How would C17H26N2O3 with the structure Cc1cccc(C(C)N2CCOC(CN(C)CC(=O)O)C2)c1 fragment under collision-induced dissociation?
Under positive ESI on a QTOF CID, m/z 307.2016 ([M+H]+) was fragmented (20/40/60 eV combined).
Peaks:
# S, over 30%
119.086 189.124
# M, 5 to 30%
91.055 102.055 103.055 104.062 117.070 307.202
# W, up to 5%
74.061 77.039 93.070 100.076 115.055 161.129
